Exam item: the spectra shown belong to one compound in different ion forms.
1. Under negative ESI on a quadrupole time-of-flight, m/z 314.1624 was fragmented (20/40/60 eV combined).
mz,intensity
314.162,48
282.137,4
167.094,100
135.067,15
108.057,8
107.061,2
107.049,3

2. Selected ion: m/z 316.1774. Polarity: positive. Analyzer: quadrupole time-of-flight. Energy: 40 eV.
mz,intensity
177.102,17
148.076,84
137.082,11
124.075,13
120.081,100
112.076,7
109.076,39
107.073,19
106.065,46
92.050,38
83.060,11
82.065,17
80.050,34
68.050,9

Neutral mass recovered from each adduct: 315.1697 from 314.1624 as [M-H]-; 315.1701 from 316.1774 as [M+H]+.
{"formula": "C16H21N5O2", "fragments": "from the [M-H]- precursor, 282.137 C15H16N5O-, 167.094 C7H11N4O-, 135.067 C6H7N4-, 108.057 C5H6N3-", "smiles": "COC1CN(C(=O)CCc2cncc(C)c2)CC1c1c[nH]nn1"}
